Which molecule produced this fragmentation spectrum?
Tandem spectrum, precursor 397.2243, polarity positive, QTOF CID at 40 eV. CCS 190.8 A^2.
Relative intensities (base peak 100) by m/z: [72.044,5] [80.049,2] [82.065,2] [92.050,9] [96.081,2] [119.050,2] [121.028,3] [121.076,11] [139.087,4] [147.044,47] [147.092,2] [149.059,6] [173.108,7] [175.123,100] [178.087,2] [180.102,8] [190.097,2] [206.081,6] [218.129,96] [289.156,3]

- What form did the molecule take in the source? [M+H]+
- Empirical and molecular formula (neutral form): C22H28N4O3
- Assigned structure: C1CN(Cc2ccncc2)CCC1NC(=O)N(C)CC1COc2ccccc2O1
